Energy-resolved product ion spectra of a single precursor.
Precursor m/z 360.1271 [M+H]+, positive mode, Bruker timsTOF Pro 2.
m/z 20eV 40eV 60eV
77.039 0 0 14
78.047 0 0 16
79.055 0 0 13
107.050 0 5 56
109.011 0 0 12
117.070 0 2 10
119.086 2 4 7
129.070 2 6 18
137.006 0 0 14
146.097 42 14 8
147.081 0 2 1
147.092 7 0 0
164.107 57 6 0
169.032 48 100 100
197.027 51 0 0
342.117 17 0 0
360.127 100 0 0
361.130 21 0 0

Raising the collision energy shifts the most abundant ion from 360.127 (C19H22NO4S+) to 169.032 (C8H9O2S+).
- Which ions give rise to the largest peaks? 342.117 C19H20NO3S+, 197.027 C9H9O3S+, 169.032 C8H9O2S+, 164.107 C10H14NO+, 146.097 C10H12N+, 137.006 C7H5OS+, 129.070 C10H9+, 109.011 C6H5S+
- What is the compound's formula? C19H21NO4S
- Elucidated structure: CS(=O)(=O)c1ccccc1CC(=O)N1CCc2ccccc2C1CO
- Best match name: 1-[1-(hydroxymethyl)-1,2,3,4-tetrahydroisoquinolin-2-yl]-2-(2-methanesulfonylphenyl)ethan-1-one
